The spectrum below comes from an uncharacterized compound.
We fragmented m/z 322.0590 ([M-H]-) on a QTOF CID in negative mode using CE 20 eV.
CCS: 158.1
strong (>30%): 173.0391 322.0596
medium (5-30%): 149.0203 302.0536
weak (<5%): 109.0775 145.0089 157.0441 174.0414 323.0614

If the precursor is [M-H]-, then M = 322.0590 + 1.0073 = 323.0663 Da.
Within 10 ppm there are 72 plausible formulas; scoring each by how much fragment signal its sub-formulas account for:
C10H12F3N5O2S -0.3 ppm, 98%
C12H10FN5O5 -1.0 ppm, 98%
C7H10F5N5O4 +3.0 ppm, 98%
C13H11F2N5OS +3.2 ppm, 98%
Spectrum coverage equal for C10H12F3N5O2S and C12H10FN5O5. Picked C10H12F3N5O2S, -0.3 ppm, RDBE 6.
Assign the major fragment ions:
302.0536 C10H10F2N5O2S-, loss of hydrogen fluoride (FH)
173.0391 C6H9N2O2S-, loss of C4H2F3N3
Product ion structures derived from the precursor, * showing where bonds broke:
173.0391 *S(=O)(=O)c1cn(CC)c(C)n1
What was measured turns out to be CCn1cc(S(=O)(=O)Nc2c[nH]nc2C(F)(F)F)nc1C, i.e. C10H12F3N5O2S.
